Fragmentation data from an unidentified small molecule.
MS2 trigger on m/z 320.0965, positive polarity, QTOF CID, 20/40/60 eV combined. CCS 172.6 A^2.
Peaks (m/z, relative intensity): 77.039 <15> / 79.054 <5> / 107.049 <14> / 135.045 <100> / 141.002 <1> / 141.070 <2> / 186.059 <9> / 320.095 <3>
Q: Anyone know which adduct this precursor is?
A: [M+H]+
Q: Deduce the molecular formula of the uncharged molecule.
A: C16H17NO4S
Q: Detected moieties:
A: amide; phenol; benzene ring
Q: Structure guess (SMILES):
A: Cc1ccc(C(=O)NCCS(=O)(=O)c2ccccc2)c(O)c1
